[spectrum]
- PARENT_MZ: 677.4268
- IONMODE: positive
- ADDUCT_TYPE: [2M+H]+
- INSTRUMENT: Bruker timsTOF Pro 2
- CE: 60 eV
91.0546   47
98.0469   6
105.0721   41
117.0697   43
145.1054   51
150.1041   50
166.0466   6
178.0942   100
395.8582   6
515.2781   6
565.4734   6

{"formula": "C20H26N4O", "diagnostic_ions": "91.0546 = benzyl/tropylium", "smiles": "c1cccc(C)c1C1CC(NC2CCC(=O)NC2c2ccnn2C)C1", "name": "(5R,6R)-6-(1-methyl-1H-pyrazol-5-yl)-5-{[3-(2-methylphenyl)cyclobutyl]amino}piperidin-2-one"}
